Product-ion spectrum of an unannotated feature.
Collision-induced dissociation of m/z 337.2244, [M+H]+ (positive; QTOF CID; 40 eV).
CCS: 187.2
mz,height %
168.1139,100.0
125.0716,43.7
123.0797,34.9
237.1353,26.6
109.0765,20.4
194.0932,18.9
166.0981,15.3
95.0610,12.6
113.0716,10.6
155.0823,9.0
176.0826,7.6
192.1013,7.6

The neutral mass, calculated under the [M+H]+ assumption, is 337.2244 - 1.0073 = 336.2171 Da.
Even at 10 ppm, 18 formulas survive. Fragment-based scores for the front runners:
C17H28N4O3 +2.9 ppm, 100%
C11H29N8O2P +6.0 ppm, 75%
C10H25FN10O2 +7.5 ppm, 86%
Preferred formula C17H28N4O3 -- +2.9 ppm, RDBE 6, strongest fragment support.
Subformula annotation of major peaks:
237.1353 C11H17N4O2+, loss of C6H12O
168.1139 C8H14N3O+, loss of C9H15NO2
125.0716 C6H9N2O+, loss of C11H20N2O2
123.0797 C8H11O+, loss of C9H18N4O2
109.0765 C6H9N2+, loss of C11H20N2O3
Final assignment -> N-[2-(cyclohexyloxy)ethyl]-2-(1-methyl-1H-pyrazol-4-yl)morpholine-4-carboxamide, C17H28N4O3, Cn1cc(C2CN(C(=O)NCCOC3CCCCC3)CCO2)cn1
